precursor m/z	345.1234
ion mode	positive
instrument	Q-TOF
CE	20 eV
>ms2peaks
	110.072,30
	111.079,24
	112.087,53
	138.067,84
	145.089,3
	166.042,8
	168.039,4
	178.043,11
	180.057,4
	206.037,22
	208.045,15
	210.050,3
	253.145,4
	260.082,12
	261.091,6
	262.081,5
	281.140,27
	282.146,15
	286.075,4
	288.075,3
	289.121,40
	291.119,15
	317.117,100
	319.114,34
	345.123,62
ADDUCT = [M+H]+
NEUTRAL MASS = 344.1152
PRECURSOR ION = C16H18ClN6O+
FRAGMENTS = 138.067 C6H8N3O+, 112.087 C5H10N3+, 110.072 C5H8N3+
FORMULA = C16H17ClN6O
RDBE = 11
GROUPS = amide; benzene ring; pyrazole; aryl chloride
NAME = 1-(3-chlorophenyl)-N-(1,3-dimethyl-1H-pyrazol-5-yl)-5-ethyl-1H-1,2,3-triazole-4-carboxamide
SMILES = c1c(Cl)cccc1-n1nnc(C(=O)Nc2cc(C)nn2C)c1CC
